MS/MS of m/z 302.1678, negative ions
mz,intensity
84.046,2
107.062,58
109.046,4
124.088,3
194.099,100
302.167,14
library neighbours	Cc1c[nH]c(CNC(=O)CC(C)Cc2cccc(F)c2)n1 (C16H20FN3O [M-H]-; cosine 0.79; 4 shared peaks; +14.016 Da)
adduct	[M-H]-
neutral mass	303.1747
formula	C17H22FN3O
precursor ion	C17H21FN3O-
fragments	194.099 C11H13FNO-; 109.046 C7H6F-; 107.062 C6H7N2-
groups	amide, benzene ring, imidazole, aryl fluoride
smiles	CC(CC(=O)NC(C)(C)c1ncc[nH]1)Cc1cccc(F)c1
instrument	Bruker timsTOF Pro 2
collision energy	stepped 20/40/60 eV
ccs	176.6
